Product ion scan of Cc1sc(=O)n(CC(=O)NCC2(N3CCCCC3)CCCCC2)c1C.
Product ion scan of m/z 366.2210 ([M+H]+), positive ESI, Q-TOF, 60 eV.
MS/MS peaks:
Big peaks [over 30%]: 86.0970 114.0375 142.0329. Mid-size peaks [5 to 30%]: 87.0267 95.0859. Small peaks [up to 5%]: 170.0275.
Ion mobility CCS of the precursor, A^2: 183.1
